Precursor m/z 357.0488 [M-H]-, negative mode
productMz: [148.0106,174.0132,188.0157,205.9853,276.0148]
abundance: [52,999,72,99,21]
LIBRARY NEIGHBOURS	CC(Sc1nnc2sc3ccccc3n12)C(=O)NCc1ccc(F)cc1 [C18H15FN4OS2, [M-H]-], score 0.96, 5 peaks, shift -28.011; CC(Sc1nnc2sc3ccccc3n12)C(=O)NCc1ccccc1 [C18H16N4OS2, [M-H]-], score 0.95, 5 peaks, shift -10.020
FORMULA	C16H14N4O2S2
PRECURSOR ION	C16H13N4O2S2-
SMILES	CC(Sc1nnc2sc3ccccc3n12)C(=O)NCc1ccco1
INSTRUMENT	Bruker timsTOF Pro 2
COLLISION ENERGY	40 eV
CCS	177.2
